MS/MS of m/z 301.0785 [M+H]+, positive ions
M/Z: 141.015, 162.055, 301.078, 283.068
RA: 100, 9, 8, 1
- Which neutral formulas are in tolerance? C16H10F2N2O2 (+0.6 ppm), C10H12N4O7 (+2.1 ppm), C13H14ClF5 (+2.7 ppm); 32 CHNOPSFCl formulas within 5 ppm
- MolecularFormula: C16H10F2N2O2
- Top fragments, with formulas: 141.015 C7H3F2O+
- Give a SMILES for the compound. O=C(Nc1nc(-c2ccccc2)co1)c1ccc(F)cc1F
- Instrument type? Orbitrap ID-X
- Which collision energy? 30% (normalized)
